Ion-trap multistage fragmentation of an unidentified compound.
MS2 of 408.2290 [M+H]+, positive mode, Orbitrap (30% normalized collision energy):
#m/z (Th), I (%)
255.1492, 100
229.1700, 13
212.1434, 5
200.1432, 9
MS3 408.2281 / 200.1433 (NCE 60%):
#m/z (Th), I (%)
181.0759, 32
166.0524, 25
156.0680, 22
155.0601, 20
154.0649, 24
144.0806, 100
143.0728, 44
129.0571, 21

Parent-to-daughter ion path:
C24H30N3O3+, minus C10H12N2O3 gives C14H18N+
Formula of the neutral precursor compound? C24H29N3O3. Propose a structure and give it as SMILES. COc1ccc(OC)c(NC(=O)N2CCc3cn(CC(C)C)c4cccc(c34)C2)c1.
